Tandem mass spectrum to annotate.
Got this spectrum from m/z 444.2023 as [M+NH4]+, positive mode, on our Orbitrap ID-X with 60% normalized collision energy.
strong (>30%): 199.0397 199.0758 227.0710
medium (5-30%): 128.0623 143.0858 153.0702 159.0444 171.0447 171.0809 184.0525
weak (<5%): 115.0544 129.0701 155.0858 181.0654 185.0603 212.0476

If [M+NH4]+ is correct, the neutral compound is 444.2023 - 18.0338 = 426.1685 Da.
Even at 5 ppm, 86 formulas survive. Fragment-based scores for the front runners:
C15H20F2N10O3 -0.7 ppm, 100%
C24H26O7 +1.5 ppm, 100%
C25H22N4O3 -1.7 ppm, 100%
C16H24FN8O3P -1.9 ppm, 100%
Fragment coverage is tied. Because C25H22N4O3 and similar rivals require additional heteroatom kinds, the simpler C24H26O7 is chosen (+1.5 ppm; RDBE 12).
Sub-formulas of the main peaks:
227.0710 C14H11O3+, loss of C10H19NO4
199.0758 C13H11O2+, loss of C11H19NO5
184.0525 C12H8O2+, loss of C12H22NO5
181.0654 C13H9O+, loss of C11H21NO6
171.0809 C12H11O+, loss of C12H19NO6
171.0447 C11H7O2+, loss of C13H23NO5
159.0444 C10H7O2+, loss of C14H23NO5
The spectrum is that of 3'-Angeloyloxy-4'-senecioyloxy-2',3'-dihydrooroselol, C24H26O7, SMILES O(C(=O)C=C(C)C)C(C)(C)C1Oc2ccc3ccc(=O)oc3c2C1OC(=O)C(C)=CC.
How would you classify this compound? Phenylpropanoids and polyketides > Coumarins and derivatives > Furanocoumarins
